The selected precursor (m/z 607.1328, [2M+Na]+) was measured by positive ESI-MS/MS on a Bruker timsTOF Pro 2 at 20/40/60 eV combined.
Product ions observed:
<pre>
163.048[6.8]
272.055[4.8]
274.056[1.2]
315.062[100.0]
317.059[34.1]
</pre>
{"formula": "C13H13ClN4O2", "groups": "lactam, benzene ring, aryl chloride", "smiles": "c1cc(Cl)ccc1-c1noc(NC2CCN(C)C2=O)n1"}
